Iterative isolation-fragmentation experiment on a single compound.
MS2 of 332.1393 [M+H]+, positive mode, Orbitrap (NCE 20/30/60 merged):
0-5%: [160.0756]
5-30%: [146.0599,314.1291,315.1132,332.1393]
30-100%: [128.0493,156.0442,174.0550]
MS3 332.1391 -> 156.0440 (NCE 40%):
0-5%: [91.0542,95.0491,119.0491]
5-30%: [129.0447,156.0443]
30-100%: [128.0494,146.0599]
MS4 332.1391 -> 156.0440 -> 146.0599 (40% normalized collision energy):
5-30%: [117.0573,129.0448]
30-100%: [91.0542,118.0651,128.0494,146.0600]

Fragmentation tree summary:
C20H18N3O2+ -(C10H12N2O)-> C10H6NO+
What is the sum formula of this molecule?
C20H17N3O2
Any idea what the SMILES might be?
NC(=O)c1cccc2c1CCCN2C(=O)c1cccc2cccnc12
Compound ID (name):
1-(quinoline-8-carbonyl)-1,2,3,4-tetrahydroquinoline-5-carboxamide
